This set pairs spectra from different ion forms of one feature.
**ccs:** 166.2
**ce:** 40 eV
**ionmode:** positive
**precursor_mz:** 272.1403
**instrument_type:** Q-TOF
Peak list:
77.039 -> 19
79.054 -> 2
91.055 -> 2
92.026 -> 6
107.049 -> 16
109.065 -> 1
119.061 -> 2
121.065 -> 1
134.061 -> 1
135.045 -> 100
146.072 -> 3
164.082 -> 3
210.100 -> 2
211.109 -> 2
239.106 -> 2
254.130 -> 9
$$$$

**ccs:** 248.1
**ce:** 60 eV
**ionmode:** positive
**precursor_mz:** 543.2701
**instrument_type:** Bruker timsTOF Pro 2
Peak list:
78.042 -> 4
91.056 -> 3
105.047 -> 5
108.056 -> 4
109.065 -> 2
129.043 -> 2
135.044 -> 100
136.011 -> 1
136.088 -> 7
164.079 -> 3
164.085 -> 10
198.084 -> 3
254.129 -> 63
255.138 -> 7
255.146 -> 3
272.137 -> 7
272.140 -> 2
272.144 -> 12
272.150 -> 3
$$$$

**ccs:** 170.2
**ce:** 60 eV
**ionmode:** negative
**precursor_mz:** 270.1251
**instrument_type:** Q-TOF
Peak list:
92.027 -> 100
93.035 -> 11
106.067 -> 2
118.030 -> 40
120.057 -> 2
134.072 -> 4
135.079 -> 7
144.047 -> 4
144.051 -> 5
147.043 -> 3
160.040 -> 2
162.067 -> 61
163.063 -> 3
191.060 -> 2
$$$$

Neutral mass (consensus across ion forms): 271.1330 from 272.1403 as [M+H]+, 271.1314 from 543.2701 as [2M+H]+, 271.1324 from 270.1251 as [M-H]-
What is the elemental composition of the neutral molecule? C15H17N3O2
Interpreted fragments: from the [M-H]- precursor, 162.067 C8H8N3O-, 134.072 C7H8N3-, 118.030 C7H4NO-, 93.035 C6H5O-, 92.027 C4H2N3-
Inferred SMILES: c1cc(C(=O)Nc2[nH]nc(C3CC3)c2C)ccc1OC
